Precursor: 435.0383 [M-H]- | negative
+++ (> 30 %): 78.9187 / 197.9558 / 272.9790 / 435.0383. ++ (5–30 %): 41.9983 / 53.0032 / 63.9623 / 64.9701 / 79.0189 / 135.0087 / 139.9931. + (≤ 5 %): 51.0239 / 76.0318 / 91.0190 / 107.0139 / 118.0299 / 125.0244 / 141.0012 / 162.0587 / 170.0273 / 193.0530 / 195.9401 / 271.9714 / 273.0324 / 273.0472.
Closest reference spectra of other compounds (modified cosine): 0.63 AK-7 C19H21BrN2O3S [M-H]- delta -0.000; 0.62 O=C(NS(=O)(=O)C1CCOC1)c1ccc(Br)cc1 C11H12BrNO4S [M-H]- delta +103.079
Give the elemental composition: C19H21BrN2O3S
Deduce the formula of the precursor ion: C19H20BrN2O3S-
Structure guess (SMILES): CN(C1CCCC1)S(=O)(=O)c1ccc(C(=O)Nc2cccc(Br)c2)cc1
Instrument: Orbitrap ID-X, MSn scans merged into one pseudo-MS2
CE: merged NCE 20/40/60
